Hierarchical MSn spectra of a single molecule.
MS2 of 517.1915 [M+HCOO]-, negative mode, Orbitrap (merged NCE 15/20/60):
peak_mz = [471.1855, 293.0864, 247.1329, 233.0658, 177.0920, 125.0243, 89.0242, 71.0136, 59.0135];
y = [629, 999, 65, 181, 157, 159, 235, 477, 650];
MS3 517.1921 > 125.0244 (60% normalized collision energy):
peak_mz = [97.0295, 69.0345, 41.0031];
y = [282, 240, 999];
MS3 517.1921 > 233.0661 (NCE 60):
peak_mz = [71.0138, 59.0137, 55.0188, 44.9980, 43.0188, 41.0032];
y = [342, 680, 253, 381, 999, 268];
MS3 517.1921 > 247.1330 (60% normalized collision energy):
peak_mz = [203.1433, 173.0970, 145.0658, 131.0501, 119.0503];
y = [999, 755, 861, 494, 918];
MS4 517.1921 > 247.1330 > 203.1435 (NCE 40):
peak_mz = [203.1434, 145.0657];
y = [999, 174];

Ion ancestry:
C23H33O13- -(C17H28O10)-> C6H5O3-
C23H33O13- -(C14H20O6)-> C9H13O7-
C23H33O13- -(C8H14O10)-> C15H19O3- -(CO2)-> C14H19O-
{"formula": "C22H32O11", "smiles": "C(C)(C)=CCc1cc(OC2OC(COC3OCC(O)(CO)C3O)C(O)C(O)C2O)ccc1O"}
